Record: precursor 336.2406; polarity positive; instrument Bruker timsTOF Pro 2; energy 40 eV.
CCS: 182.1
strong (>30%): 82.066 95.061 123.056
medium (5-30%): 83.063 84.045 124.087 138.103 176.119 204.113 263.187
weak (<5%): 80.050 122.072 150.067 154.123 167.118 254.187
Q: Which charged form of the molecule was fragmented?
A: [M+H]+
Q: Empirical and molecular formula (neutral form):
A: C17H29N5O2
Q: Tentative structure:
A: CC(C)C(=O)NC1CCN(C(=O)C(c2cncn2C)N(C)C)CC1
